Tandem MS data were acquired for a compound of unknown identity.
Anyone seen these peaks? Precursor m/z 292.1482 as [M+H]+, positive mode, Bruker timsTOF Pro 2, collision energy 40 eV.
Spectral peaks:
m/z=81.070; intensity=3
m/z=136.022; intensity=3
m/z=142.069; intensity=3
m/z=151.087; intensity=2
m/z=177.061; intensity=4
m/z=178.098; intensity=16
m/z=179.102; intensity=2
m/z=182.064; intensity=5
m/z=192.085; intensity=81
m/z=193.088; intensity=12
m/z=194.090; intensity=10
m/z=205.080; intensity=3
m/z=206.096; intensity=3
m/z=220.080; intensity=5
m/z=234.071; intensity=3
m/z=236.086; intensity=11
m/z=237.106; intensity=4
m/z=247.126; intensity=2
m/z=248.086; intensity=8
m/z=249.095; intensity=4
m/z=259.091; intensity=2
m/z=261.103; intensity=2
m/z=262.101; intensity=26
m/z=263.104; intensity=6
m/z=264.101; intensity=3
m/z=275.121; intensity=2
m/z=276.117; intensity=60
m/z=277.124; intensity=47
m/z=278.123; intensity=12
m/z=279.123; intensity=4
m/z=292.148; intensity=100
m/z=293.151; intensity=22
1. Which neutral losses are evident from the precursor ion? CH3 (a methyl radical) to 277.124, C4H8 (butene) to 236.086
2. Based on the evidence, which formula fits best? C15H21N3OS
3. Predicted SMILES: [nH]1nc(CC)c(CC)c(-c2nc(C(C)(C)C)cs2)c1=O
